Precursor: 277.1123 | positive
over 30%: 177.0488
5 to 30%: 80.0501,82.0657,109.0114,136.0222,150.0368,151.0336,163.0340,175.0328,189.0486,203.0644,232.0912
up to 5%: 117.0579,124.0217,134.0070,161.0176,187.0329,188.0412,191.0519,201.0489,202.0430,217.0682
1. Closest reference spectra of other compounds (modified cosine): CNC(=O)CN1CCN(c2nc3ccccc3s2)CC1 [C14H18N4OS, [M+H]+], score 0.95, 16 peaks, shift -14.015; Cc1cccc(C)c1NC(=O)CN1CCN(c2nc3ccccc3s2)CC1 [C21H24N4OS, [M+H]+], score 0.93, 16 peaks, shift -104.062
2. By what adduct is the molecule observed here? [M+H]+
3. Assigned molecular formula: C13H16N4OS
4. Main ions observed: 203.0644 C11H11N2S+, 177.0488 C9H9N2S+, 151.0336 C7H7N2S+, 136.0222 C7H6NS+, 82.0657 C5H8N+
5. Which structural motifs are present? amide, tertiary amine, benzene ring, piperazine, thiazole
6. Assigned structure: NC(=O)CN1CCN(c2nc3ccccc3s2)CC1
7. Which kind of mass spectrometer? Bruker timsTOF Pro 2
8. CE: 40 eV
9. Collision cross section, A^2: 161.3
